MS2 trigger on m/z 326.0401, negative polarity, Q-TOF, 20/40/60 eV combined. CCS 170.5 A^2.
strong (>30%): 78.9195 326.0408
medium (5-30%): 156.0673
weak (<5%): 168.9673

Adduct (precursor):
[M-H]-
Formula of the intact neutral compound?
C14H18BrNO3
Any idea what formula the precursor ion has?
C14H17BrNO3-
Give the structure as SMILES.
O=C(Cc1ccc(Br)cc1)NCC1(O)CCOCC1
